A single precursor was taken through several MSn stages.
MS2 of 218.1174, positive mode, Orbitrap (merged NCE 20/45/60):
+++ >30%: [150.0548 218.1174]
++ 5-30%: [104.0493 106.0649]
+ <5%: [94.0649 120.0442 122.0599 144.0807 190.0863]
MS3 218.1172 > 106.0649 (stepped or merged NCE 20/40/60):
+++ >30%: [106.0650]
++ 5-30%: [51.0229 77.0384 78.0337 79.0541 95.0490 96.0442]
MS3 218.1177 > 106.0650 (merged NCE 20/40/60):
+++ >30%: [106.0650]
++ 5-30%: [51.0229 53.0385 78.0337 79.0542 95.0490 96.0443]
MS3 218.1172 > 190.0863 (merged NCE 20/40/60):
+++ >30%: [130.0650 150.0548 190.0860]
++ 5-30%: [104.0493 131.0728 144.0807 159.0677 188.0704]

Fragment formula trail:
C13H16NO2+ -(C6H8O2)-> C7H8N+
C13H16NO2+ -(C6H8O2)-> C7H8N+
C13H16NO2+ -(C2H4)-> C11H12NO2+
adduct	[M+H]+
formula	C13H15NO2
smiles	O=C(O)C1(c2cccnc2)CC2(CCC2)C1
